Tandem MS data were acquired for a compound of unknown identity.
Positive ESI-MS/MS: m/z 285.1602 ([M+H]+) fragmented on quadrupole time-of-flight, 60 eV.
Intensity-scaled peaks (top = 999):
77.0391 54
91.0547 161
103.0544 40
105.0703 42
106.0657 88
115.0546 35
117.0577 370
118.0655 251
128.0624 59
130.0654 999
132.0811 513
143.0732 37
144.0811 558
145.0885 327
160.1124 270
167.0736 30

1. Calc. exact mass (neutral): 284.1525
2. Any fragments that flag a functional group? 77.0391 = phenyl
3. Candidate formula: C17H20N2O2
4. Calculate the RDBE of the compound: 9
5. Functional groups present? aniline nitrogen; benzene ring
6. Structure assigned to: 3,3-dimethyl-1-({4H,6H,7H-pyrano[3,4-d][1,2]oxazol-3-yl}methyl)-2,3-dihydro-1H-indole
7. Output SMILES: CC1(C)CN(Cc2noc3c2COCC3)c2ccccc21
